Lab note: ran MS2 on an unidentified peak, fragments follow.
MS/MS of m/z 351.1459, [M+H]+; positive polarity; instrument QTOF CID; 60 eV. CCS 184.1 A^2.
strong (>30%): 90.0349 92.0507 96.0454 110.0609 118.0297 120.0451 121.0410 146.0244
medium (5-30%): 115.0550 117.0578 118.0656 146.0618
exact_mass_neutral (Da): 350.1379. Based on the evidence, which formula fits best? C19H18N4O3. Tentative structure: Cc1noc(C)c1CC(=O)Nc1cccc(C(=O)Nc2cccnc2)c1.
